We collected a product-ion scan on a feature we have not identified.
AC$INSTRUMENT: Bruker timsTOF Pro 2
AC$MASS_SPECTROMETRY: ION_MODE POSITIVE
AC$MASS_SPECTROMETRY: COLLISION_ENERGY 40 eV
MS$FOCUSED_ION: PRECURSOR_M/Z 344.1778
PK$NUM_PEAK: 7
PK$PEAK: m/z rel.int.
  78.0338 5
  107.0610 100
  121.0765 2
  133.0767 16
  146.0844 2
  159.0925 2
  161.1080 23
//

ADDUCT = [M+H]+
FORMULA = C19H22FN3O2
SMILES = CN(C(=O)COc1ccccc1F)C1CCN(c2ccccn2)CC1
